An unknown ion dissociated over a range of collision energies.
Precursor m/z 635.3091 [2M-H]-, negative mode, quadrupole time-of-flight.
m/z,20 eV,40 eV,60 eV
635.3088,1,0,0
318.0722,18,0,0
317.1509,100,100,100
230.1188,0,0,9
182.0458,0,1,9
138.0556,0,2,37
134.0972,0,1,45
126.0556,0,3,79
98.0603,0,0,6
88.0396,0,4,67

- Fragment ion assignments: 317.1509 C17H21N2O4-; 138.0556 C7H8NO2-; 134.0972 C9H12N-; 126.0556 C6H8NO2-; 88.0396 C3H6NO2-
- Chemical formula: C17H22N2O4
- Suggested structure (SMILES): C1(C(=O)NC(C)C(=O)O)CC(=O)N(c2c(C)cc(C)cc2C)C1
